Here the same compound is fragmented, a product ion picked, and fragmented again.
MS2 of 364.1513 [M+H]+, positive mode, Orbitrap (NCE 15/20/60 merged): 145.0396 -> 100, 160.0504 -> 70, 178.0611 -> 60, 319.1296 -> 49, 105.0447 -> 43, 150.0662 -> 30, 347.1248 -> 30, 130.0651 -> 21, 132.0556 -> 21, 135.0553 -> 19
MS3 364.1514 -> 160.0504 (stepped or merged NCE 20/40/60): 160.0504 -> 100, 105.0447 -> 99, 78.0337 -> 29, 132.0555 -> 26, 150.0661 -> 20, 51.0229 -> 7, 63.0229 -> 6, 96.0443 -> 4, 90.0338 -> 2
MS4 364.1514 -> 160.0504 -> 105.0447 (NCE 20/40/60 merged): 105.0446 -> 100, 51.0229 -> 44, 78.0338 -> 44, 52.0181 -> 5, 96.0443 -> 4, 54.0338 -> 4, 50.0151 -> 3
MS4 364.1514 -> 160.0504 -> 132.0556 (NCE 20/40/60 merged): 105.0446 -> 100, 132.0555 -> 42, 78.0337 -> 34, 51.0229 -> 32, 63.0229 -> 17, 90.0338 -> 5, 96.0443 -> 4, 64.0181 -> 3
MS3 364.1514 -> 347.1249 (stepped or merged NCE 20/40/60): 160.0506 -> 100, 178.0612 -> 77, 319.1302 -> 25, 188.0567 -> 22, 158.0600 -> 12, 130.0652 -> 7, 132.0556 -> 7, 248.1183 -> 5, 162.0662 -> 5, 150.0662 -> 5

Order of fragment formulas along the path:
C18H18N7O2+ -(H3N)-> C18H15N6O2+
Which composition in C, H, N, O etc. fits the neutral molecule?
C18H17N7O2
Predicted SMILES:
NC(=O)C1Cc2ccccc2CN1C(=O)c1cccc(-n2nnnc2N)c1
